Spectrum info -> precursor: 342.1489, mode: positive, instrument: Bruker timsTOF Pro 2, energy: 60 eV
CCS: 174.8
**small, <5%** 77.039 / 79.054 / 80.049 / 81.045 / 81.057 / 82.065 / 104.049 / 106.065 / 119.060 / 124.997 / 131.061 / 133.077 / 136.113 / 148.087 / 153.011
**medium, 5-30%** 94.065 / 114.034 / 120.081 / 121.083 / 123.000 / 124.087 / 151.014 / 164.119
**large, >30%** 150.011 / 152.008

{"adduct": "[M+H]+", "formula": "C18H20ClN5", "smiles": "CN(C)c1ccc(C2CCCN2Cc2ccc(C#N)cc2Cl)nn1"}
